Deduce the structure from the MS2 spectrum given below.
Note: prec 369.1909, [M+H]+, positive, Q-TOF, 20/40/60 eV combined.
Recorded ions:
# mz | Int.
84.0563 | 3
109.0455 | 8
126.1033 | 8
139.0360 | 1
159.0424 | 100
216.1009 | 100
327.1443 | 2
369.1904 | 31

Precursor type [M+H]+; M(neutral) = 369.1909 - 1.0073 = 368.1836 Da.
formula_candidates=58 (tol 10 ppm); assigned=C18H23F3N4O; error=+3.3 ppm; rdbe=8
Taking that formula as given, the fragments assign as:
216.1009 C11H13F3N+, loss of C7H11N3O
159.0424 C8H6F3+, loss of C10H18N4O
126.1033 C6H12N3+, loss of C12H12F3NO
84.0563 C3H6N3+, loss of C15H18F3NO
Parts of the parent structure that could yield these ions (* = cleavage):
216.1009 *C(C)N(C)Cc1ccc(C(F)(F)F)cc1
159.0424 *Cc1ccc(C(F)(F)F)cc1
126.1033 *Nc1ccnn1C(C)C
84.0563 *Nc1ccnn1*
Structure: CC(C(=O)Nc1ccnn1C(C)C)N(C)Cc1ccc(C(F)(F)F)cc1 (C18H23F3N4O).
